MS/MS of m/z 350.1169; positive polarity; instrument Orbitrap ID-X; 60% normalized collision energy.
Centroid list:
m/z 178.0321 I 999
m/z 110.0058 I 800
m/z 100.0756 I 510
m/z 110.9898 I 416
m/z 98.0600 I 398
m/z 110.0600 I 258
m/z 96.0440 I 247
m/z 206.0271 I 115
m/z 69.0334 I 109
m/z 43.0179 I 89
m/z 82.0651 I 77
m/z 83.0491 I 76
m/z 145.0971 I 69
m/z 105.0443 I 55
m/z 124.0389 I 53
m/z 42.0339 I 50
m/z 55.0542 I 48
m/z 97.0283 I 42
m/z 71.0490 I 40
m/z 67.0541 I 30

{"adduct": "[M+H]+", "neutral_mass": "349.1096", "formula": "C16H19N3O4S", "precursor_ion": "C16H20N3O4S+", "fragments": "178.0321 C9H8NOS+; 110.0600 C6H8NO+; 100.0756 C5H10NO+; 98.0600 C5H8NO+; 96.0440 C5H6NO+", "smiles": "Cc1oc(-c2cccs2)nc1CC(=O)N1CCC(O)(C(N)=O)CC1"}
